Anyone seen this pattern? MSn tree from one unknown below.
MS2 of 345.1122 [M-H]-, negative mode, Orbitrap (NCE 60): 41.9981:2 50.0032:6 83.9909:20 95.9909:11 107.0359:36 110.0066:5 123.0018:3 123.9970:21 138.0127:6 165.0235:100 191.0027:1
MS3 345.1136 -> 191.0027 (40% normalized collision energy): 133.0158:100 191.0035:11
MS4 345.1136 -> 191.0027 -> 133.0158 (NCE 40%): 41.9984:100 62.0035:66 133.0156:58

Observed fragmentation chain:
C15H17N6O2S- -(C8H14N2O)-> C7H3N4OS- -(C2H2S)-> C5HN4O-
{"formula": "C15H18N6O2S", "smiles": "O=C1CCC(NC(=O)Nc2cn[nH]c2-c2nccs2)C2(CCC2)N1"}
